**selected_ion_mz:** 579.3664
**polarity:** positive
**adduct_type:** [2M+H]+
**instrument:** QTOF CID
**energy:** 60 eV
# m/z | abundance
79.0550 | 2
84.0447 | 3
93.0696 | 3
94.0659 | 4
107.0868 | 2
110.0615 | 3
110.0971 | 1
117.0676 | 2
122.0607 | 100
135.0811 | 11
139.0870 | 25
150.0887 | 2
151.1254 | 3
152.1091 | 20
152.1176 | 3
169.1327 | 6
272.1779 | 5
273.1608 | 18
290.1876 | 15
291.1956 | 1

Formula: C16H23N3O2. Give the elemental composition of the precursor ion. C32H47N6O4+. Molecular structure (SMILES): Cc1c[nH]c(=O)c(CNC(=O)C2CC23CCC(N)CC3)c1. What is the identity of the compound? 6-amino-N-[(5-methyl-2-oxo-1,2-dihydropyridin-3-yl)methyl]spiro[2.5]octane-1-carboxamide.
